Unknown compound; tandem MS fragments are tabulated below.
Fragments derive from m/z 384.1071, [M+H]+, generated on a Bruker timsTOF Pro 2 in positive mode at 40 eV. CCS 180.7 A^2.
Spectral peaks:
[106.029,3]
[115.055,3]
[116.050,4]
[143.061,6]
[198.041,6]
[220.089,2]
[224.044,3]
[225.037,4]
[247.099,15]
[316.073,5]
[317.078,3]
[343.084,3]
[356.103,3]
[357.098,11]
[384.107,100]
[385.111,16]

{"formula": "C19H12F3N5O", "smiles": "FC(F)(F)c1cc(Oc2ccc(-n3cccn3)cc2)nc(-c2cccnc2)n1", "name": "4-[4-(1H-pyrazol-1-yl)phenoxy]-2-(pyridin-3-yl)-6-(trifluoromethyl)pyrimidine"}
